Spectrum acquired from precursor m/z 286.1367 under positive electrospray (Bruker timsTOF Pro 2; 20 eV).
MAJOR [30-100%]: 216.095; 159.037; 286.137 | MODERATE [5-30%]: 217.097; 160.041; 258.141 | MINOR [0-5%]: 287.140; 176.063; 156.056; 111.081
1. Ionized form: [M+H-CH3OH]+
2. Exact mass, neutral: 317.1551
3. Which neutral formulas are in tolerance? C14H21F2N3O3 (+1.7 ppm), C9H25ClFN7S (-2.6 ppm), C15H28NO2PS (-6.9 ppm); 31 CHNOPSFCl formulas within 10 ppm
4. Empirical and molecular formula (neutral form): C14H21F2N3O3
5. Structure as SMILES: COC(=O)C(C)(C)C(C)(C)NC(=O)c1cnn(C)c1C(F)F
